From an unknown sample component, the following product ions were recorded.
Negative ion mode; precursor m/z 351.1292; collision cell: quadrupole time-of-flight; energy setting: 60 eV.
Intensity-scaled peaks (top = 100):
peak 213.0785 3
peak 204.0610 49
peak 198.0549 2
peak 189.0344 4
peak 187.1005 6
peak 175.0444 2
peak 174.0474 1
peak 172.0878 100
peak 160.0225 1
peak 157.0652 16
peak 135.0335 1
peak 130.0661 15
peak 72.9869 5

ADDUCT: [M-H]-
NEUTRAL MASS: 352.1358
PRECURSOR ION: C19H19N4OS-
FORMULA: C19H20N4OS
RDBE: 12
GROUPS: amide; thioether; benzene ring
NAME: 2-{[5-(4-ethylphenyl)-4H-1,2,4-triazol-3-yl]sulfanyl}-3-phenylpropanamide
SMILES: CCc1ccc(-c2nnc(SC(Cc3ccccc3)C(N)=O)[nH]2)cc1
